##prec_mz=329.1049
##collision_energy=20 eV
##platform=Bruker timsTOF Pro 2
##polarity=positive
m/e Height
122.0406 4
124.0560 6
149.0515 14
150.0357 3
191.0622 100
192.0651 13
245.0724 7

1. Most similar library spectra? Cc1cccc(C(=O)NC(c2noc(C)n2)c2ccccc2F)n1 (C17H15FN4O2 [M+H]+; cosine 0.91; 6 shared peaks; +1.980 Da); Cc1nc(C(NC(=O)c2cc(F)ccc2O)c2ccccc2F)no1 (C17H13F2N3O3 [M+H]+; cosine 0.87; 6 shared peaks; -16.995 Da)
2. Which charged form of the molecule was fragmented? [M+H]+
3. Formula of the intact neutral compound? C16H13FN4O3
4. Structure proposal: Cc1nc(C(NC(=O)c2ncccc2O)c2ccccc2F)no1
